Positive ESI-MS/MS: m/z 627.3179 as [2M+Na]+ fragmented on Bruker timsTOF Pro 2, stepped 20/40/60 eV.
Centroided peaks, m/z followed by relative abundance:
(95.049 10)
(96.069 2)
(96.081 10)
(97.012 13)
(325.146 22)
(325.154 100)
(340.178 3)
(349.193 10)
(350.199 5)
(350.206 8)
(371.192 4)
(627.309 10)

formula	C17H22N2O3
fragments	96.081 C6H10N+; 95.049 C6H7O+
rdbe	8
smiles	Cc1cc2occ(C(=O)N3CCC(O)(CN)CC3)c2cc1C
